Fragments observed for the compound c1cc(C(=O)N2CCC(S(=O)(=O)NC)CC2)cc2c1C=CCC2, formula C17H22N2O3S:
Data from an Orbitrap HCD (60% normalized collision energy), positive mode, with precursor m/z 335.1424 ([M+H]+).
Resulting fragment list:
128.0621 : 0.44
129.0699 : 0.16
145.0650 : 0.09
147.0806 : 0.24
155.0607 : 0.05
157.0649 : 1.00
157.0763 : 0.15
